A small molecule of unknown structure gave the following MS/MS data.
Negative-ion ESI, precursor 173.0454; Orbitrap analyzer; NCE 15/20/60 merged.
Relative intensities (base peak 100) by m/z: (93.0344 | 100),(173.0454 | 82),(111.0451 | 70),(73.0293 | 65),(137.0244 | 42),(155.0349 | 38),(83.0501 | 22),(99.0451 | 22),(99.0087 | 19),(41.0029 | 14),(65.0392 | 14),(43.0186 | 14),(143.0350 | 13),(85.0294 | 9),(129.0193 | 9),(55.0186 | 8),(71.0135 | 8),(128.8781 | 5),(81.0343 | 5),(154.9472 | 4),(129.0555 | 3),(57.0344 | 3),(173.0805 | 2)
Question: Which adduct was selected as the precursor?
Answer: [M-H]-
Question: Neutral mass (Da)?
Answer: 174.0528
Question: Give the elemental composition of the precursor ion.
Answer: C7H9O5-
Question: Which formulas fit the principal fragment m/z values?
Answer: 111.0451 C6H7O2-, 93.0344 C6H5O-, 73.0293 C3H5O2-
Question: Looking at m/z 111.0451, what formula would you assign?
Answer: C6H7O2-
Question: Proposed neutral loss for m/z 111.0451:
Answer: CH2O3
Question: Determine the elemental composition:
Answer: C7H10O5
Question: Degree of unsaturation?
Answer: 3
Question: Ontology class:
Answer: Organooxygen compounds / Alcohols and polyols
Question: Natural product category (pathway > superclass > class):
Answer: Shikimates and Phenylpropanoids; Phenolic acids (C6-C1); Shikimic acids and derivatives
Question: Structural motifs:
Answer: carboxylic acid; alcohol
Question: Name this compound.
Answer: shikimic acid
Question: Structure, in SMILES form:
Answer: O=C(O)C1=CC(O)C(O)C(O)C1
Question: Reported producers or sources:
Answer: Prunus avium, Solanum lycopersicum, Saccharomyces cerevisiae and others
